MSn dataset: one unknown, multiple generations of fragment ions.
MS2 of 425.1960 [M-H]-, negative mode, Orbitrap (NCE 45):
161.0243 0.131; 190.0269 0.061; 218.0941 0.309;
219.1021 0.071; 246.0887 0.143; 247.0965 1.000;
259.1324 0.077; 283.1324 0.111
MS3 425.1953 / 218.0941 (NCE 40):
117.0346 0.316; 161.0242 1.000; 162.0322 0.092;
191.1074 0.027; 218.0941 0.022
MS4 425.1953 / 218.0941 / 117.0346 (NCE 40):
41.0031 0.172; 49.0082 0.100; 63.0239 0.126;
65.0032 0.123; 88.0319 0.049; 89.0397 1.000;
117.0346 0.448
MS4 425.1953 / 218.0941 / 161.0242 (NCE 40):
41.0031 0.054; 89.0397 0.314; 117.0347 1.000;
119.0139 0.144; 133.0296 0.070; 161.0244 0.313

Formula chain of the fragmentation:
C25H29O6-, minus C12H15O3 gives C13H14O3-, minus C5H9O2 gives C8H5O-
C25H29O6-, minus C12H15O3 gives C13H14O3-, minus C4H9 gives C9H5O3-
{"formula": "C25H30O6", "class": "Phenylpropanoids and polyketides / Isocoumarins and derivatives", "smiles": "CCCCCc1cc2cc(O)cc(Oc3c(O)cc(O)cc3CCCCC)c2c(=O)o1", "name": "8-(2,4-dihydroxy-6-pentylphenoxy)-6-hydroxy-3-pentyl-1H-isochromen-1-one"}
